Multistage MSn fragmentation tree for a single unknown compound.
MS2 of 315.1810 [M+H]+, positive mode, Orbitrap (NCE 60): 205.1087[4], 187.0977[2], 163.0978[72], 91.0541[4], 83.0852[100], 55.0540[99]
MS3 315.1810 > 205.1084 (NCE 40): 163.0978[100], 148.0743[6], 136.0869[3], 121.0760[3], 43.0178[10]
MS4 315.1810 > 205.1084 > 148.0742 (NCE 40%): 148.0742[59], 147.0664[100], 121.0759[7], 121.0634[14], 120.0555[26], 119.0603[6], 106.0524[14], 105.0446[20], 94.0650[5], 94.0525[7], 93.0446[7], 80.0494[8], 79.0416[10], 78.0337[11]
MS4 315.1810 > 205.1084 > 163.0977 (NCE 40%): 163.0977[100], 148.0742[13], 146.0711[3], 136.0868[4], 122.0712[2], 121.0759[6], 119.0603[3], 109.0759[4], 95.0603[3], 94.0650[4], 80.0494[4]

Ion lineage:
C17H23N4O2+ -(C7H10O)-> C10H13N4O+ -(C2H2O)-> C8H11N4+
formula	C17H22N4O2
name	N-[4,6-DIMETHYL-3-(5-METHYL-1,2,4-OXADIAZOL-3-YL)PYRIDIN-2-YL]CYCLOHEXANECARBOXAMIDE
smiles	C1CCCCC1C(=O)Nc1nc(C)cc(C)c1-c1noc(C)n1
